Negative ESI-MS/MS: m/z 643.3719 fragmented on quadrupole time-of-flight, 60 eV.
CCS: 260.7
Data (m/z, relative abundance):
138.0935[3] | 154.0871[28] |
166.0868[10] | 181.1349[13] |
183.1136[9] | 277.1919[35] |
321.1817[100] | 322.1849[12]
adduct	[2M-H]-
formula	C17H26N2O4
precursor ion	C34H51N4O8-
smiles	CC(NC(=O)C1CCCC1)C(=O)N1CCC2(CC1)CC2C(=O)O
name	6-[2-(cyclopentylformamido)propanoyl]-6-azaspiro[2.5]octane-1-carboxylic acid
